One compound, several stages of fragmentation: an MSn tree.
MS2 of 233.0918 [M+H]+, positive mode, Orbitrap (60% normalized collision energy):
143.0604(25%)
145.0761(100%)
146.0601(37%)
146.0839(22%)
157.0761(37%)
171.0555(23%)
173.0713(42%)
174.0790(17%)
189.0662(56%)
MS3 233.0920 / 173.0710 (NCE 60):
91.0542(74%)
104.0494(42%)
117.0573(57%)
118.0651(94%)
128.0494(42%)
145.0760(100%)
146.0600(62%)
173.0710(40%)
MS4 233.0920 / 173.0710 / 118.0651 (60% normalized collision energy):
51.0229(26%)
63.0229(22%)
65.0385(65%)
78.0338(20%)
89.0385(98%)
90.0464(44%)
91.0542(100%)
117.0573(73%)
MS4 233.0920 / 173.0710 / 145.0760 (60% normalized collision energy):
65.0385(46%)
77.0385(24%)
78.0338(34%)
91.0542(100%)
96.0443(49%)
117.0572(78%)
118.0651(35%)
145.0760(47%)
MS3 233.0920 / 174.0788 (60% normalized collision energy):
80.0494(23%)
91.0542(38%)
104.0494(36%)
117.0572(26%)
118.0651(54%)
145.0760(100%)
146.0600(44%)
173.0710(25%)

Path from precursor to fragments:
C12H13N2O3+, minus C2H4O2 gives C10H9N2O+, minus C2HNO gives C8H8N+
C12H13N2O3+, minus C2H4O2 gives C10H9N2O+, minus CO gives C9H9N2+
C12H13N2O3+, minus C2H3O2 gives C10H10N2O+
formula	C12H12N2O3
smiles	c1cccc(-n2ncc(C(=O)O)c2C)c1OC
